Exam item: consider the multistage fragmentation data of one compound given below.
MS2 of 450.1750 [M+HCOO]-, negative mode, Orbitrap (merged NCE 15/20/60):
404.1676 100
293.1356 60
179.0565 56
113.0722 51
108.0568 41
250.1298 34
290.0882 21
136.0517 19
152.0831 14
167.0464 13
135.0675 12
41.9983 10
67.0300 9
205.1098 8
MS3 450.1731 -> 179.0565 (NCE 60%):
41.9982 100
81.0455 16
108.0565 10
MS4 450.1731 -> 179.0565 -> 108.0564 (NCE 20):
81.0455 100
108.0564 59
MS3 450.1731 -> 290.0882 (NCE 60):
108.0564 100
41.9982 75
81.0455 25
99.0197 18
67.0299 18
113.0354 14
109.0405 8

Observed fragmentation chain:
C18H24N7O7- -(C6H12N2O3)-> C12H12N5O4-
Composition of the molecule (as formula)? C17H23N7O5
Assigned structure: CN1C(=O)CC(C(=O)NC(Cc2cnc[nH]2)C(=O)N2CCCC2C(N)=O)NC1=O
Which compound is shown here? Taltirelin
